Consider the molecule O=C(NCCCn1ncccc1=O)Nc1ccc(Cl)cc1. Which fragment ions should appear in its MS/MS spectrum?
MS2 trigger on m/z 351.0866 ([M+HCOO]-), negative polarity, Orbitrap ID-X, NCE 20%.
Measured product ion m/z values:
(305.0810 | 710)
(209.0483 | 46)
(178.0619 | 90)
(152.0826 | 27)
(126.0113 | 1000)
(95.0248 | 102)
(44.9978 | 730)
(41.9981 | 26)
